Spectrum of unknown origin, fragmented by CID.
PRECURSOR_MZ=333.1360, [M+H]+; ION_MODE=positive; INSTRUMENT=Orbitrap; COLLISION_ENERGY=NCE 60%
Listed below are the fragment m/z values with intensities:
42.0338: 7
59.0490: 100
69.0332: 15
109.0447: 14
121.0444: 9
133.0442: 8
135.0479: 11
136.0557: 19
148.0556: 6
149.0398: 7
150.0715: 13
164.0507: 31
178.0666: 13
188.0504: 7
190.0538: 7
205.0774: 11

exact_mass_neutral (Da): 332.1285. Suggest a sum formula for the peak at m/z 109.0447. C7H6F+. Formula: C16H17FN4O3. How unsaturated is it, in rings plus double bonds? 10. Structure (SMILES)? COC(C)c1noc(COc2ccc(F)cc2-c2ccnn2C)n1.
